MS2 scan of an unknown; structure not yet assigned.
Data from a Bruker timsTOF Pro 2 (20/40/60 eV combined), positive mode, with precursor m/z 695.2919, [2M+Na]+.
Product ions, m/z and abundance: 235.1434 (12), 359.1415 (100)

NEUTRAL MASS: 336.1508
PRECURSOR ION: C34H48N4NaO6S2+
FRAGMENTS: 235.1434 C13H19N2O2+
FORMULA: C17H24N2O3S
RDBE: 7
GROUPS: amide, alcohol, tertiary amine, thioether, benzene ring, piperazine
SMILES: CC(C)(O)CN1CCN(C(=O)C2CSc3ccccc3O2)CC1
